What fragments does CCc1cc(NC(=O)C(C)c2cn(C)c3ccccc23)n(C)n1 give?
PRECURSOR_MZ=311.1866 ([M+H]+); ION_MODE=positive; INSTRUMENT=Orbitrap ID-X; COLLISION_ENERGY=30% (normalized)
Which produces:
strong (>30%): 152.0819 [C7H10N3O+]
medium (5-30%): 126.1026 [C6H12N3+] 158.0965 [C11H12N+] 160.1122 [C11H14N+]
weak (<5%): 311.1871 [C18H23N4O+]
